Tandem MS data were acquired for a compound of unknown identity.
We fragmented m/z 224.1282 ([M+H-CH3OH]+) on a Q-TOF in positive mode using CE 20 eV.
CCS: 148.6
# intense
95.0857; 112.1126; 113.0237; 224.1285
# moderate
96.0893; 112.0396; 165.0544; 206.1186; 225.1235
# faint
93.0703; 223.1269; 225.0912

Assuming [M+H-CH3OH]+, subtracting the adduct gives 224.1282 + 31.0189 = 255.1471 Da for the neutral.
The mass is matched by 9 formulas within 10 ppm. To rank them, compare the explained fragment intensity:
C13H21NO4 +0.3 ppm, 91%
C11H23F2NOS +1.2 ppm, 74%
C8H22ClN5O2 +3.7 ppm, 68%
Fragment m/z 206.1186 (C12H16NO2+) is derivable from C13H21NO4 only; C11H23F2NOS lacks the atoms for it.
C13H21NO4 is favoured by the fragmentation data (+0.3 ppm; RDBE 4).
Reading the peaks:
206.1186 C12H16NO2+, loss of water (H2O)
165.0544 C9H9O3+, loss of C3H9N
113.0237 C5H5O3+, loss of C7H13N
112.1126 C7H14N+, loss of C5H4O3
112.0396 C5H6NO2+, loss of C7H12O
95.0857 C7H11+, loss of C5H7NO3
93.0703 C7H9+, loss of C5H9NO3
Fragment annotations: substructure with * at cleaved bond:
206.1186 *C(=O)C1CC1C(=O)NC1CC(*)(C)C1(C)C
113.0237 *C(=O)C1CC1C(=O)O
112.1126 *NC1CC(*)(C)C1(C)C
112.0396 *NC(=O)C1CC1C(*)=O
So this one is 2-[(3-methoxy-2,2,3-trimethylcyclobutyl)carbamoyl]cyclopropane-1-carboxylic acid, C13H21NO4, with SMILES COC1(C)CC(NC(=O)C2CC2C(=O)O)C1(C)C.
